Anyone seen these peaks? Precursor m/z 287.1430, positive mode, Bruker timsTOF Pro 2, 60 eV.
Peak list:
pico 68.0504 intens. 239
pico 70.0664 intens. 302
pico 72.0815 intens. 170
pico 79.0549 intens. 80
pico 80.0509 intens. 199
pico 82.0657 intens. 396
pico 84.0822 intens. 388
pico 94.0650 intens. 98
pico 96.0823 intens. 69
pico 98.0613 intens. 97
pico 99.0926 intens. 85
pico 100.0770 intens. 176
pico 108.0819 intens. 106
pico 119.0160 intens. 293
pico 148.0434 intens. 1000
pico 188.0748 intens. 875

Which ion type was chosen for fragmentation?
[M+H]+
Ion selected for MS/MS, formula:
C13H23N2O3S+
Mass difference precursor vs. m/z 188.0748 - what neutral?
C5H9NO
Top-ranked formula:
C13H22N2O3S
IHD?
4
What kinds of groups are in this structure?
amide; tertiary amine; pyrrolidine
Output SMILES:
C=CCN(CC(=O)N1CCCC1)C1CCS(=O)(=O)C1
